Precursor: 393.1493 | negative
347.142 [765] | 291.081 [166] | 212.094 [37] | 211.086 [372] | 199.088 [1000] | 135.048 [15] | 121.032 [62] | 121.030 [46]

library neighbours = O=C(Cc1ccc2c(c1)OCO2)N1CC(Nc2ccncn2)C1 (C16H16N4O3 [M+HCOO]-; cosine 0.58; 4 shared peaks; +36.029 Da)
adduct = [M+HCOO]-
candidate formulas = C9H26FN6O3PS (+0.6 ppm), C18H24N2O3S (+1.0 ppm), C16H26F2N2S2 (+1.6 ppm), C20H25ClO3 (+5.4 ppm); 66 CHNOPSFCl formulas within 10 ppm
formula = C18H24N2O3S
precursor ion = C19H25N2O5S-
smiles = CC(C)(C)S(=O)(=O)CCNC(=O)NCc1ccc2ccccc2c1
instrument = Bruker timsTOF Pro 2
collision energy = 20 eV
ccs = 197.0
